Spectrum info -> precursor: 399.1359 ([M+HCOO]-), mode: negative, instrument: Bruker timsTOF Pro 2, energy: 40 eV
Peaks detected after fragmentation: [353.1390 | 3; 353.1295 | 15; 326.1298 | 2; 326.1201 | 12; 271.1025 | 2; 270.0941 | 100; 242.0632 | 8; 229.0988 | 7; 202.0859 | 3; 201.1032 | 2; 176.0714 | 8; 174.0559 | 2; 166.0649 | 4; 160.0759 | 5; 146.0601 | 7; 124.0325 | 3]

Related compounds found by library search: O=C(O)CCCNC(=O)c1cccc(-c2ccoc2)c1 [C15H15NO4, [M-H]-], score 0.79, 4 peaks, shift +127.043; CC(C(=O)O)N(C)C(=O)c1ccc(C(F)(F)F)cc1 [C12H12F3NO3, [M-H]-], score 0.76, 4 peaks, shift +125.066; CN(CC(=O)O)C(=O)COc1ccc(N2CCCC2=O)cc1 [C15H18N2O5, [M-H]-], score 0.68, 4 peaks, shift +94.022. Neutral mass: 354.1380. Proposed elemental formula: C20H19FN2O3. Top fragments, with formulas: 353.1295 C20H18FN2O3-, 326.1201 C19H17FNO3-, 270.0941 C16H13FNO2-. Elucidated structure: O=C(NC1CC1)c1ccc(C(=O)N2CCOc3ccc(F)cc3C2)cc1. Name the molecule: N-cyclopropyl-4-(7-fluoro-2,3,4,5-tetrahydro-1,4-benzoxazepine-4-carbonyl)benzamide.
